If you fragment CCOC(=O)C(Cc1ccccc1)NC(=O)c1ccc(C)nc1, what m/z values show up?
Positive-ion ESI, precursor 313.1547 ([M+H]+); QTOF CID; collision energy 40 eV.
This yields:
# 30-100%
239.118 [C15H15N2O+] 148.064 [C8H8N2O+] 120.045 [C7H6NO+] 93.057 [C6H7N+]
# 5-30%
222.092 [C15H12NO+] 212.107 210.092 [C14H12NO+] 194.097 122.060 [C7H8NO+] 92.049 [C6H6N+]
# 0-5%
285.122 [C16H17N2O3+] 221.107 [C15H13N2+] 130.065 [C9H8N+]
CCS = 180.2
